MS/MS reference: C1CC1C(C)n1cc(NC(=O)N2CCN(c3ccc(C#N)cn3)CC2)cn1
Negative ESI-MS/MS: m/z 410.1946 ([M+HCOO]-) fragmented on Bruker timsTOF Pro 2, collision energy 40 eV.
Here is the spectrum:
m/z:118.036, i:21 / m/z:118.041, i:83, assignment:C6H4N3- / m/z:131.047, i:61 / m/z:187.098, i:1000, assignment:C10H11N4-
Collision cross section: 279.3
